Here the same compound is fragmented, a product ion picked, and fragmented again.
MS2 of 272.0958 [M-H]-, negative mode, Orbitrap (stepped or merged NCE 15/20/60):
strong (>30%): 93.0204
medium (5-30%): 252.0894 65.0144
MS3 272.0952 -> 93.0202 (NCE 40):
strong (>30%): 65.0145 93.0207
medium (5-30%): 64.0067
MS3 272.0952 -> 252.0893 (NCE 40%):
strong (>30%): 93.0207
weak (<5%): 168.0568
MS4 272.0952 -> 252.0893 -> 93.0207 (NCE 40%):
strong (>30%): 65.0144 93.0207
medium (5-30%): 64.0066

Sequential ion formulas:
C13H11FN5O- -(C10H10FNO)-> C3HN4-
C13H11FN5O- -(FH)-> C13H10N5O- -(C10H9NO)-> C3HN4-
FORMULA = C13H12FN5O
SMILES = CN(Cc1ccccc1F)C(=O)Cn1cnc(C#N)n1
